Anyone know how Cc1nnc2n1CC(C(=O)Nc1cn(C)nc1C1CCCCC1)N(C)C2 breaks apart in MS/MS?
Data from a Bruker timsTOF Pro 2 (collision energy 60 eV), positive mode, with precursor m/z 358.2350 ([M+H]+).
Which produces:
	82.0660,9
	84.0566,21
	96.0570,34
	98.0726,12
	110.0724,75
	122.0722,12
	124.0879,7
	134.0722,20
	149.0831,10
	151.0990,100
	152.0825,10
	179.0939,8
